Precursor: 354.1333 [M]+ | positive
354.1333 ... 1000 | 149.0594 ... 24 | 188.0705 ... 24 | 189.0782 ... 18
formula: C20H20NO5+
class: Protoberberine alkaloids and derivatives
smiles: C1c2ccc3c(c2C[N+]2(C)CCc4cc5c(cc4C12O)OCO5)OCO3
name: Hydroprotopine
instrument: Orbitrap ID-X
collision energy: NCE 20
